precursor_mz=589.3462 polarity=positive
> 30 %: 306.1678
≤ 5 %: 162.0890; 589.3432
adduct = [2M+Na]+
neutral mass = 283.1784
formula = C15H25NO4
fragments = 306.1678 C15H25NNaO4+
groups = carboxylic acid, amide, piperidine
smiles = C1CCN(C(=O)C(C)OCC2CC2)C(CCC(=O)O)C1
instrument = Bruker timsTOF Pro 2
collision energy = 20/40/60 eV combined
ccs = 233.6
